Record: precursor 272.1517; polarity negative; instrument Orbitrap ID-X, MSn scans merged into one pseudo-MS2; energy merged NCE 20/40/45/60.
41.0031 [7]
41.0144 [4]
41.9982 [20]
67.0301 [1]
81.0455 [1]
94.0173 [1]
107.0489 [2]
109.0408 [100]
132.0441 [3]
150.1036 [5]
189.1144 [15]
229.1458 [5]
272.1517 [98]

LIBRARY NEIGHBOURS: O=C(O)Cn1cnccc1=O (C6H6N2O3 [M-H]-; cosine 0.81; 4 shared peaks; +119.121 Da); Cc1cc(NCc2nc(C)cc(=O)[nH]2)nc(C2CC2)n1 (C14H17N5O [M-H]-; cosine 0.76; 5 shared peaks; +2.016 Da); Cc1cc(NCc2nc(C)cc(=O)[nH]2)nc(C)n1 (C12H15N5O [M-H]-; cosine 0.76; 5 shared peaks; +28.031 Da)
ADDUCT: [M-H]-
CANDIDATE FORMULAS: C14H19N5O (+0.1 ppm), C6H21ClFN9 (-1.0 ppm), C9H19F4N5 (+4.8 ppm); 6 CHNOPSFCl formulas within 5 ppm
FORMULA: C14H19N5O
SMILES: Cc1cc(=O)[nH]c(CNc2cc(CC(C)C)ncn2)n1
